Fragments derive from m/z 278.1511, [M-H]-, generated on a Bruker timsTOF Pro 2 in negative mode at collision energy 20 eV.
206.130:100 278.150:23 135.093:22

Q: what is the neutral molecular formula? C14H21N3O3. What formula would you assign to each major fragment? 206.130 C11H16N3O-; 135.093 C8H11N2-. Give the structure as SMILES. CCN(CCC(=O)O)C(=O)c1ccn(C2CCCC2)n1. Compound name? 3-[1-(1-cyclopentyl-1H-pyrazol-3-yl)-N-ethylformamido]propanoic acid.
